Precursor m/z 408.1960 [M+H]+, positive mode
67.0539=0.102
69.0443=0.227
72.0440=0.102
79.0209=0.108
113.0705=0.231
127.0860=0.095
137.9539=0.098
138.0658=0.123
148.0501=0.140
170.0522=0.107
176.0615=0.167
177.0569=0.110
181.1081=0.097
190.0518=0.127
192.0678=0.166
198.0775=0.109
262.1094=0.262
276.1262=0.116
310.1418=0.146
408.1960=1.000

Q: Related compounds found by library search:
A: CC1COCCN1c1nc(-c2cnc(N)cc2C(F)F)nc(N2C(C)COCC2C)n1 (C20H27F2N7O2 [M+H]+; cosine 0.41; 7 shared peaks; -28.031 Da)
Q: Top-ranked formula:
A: C18H23F2N7O2
Q: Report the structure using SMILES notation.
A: CC1COCCN1c1nc(-c2cnc(N)cc2C(F)F)nc(N2CCOCC2)n1
Q: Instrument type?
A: Orbitrap ID-X
Q: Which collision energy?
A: 60% (normalized)
